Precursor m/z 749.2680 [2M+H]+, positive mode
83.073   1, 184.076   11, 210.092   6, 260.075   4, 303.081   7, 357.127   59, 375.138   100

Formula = C19H22N2O4S
Fragments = 210.092 C14H12NO+
Smiles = CN(C(=O)c1cccc(S(=O)(=O)N2CCCC(O)C2)c1)c1ccccc1
Instrument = Bruker timsTOF Pro 2
Collision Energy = 20/40/60 eV combined
Ccs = 255.0
